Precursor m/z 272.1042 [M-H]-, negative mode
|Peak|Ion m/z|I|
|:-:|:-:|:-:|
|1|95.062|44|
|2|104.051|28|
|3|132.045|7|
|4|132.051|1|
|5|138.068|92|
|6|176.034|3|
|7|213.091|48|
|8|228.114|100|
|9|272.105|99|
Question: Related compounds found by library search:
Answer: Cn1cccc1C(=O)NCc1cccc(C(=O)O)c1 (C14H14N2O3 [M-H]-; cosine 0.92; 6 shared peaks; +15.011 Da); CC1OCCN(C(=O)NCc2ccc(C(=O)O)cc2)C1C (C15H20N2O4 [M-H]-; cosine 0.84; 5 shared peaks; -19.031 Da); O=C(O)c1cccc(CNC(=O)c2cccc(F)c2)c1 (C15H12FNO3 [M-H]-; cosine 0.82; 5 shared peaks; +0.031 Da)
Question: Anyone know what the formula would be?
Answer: C14H15N3O3
Question: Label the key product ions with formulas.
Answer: 228.114 C13H14N3O-; 138.068 C6H8N3O-; 95.062 C5H7N2-
Question: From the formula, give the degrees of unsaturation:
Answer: 9
Question: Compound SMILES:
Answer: Cc1cc(C(=O)NCc2cccc(C(=O)O)c2)n(C)n1
Question: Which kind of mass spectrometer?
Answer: Bruker timsTOF Pro 2
Question: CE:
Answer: 20 eV
Question: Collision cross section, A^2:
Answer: 177.0
